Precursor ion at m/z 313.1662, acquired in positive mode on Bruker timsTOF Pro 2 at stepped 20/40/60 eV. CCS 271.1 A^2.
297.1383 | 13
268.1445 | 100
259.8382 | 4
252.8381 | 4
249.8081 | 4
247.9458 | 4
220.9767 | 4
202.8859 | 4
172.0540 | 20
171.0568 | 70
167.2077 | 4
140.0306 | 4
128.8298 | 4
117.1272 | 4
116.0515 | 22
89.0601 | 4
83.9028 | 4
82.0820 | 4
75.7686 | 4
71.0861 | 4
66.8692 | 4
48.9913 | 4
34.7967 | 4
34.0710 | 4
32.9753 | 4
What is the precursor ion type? [M+H]+. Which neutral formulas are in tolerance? C17H20N4O2 (+1.0 ppm), C13H28O6S (-5.6 ppm), C14H26F2O3S (+5.9 ppm), C15H19F3N4 (+8.8 ppm); 31 CHNOPSFCl formulas within 10 ppm. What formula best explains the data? C17H20N4O2. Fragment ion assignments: 297.1383 C16H17N4O2+, 268.1445 C16H18N3O+, 171.0568 C10H7N2O+, 71.0861 C5H11+. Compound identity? N-(1-carbamoylcyclohexyl)-1-phenyl-1H-pyrazole-3-carboxamide. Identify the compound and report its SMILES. NC(=O)C1(NC(=O)c2ccn(-c3ccccc3)n2)CCCCC1.
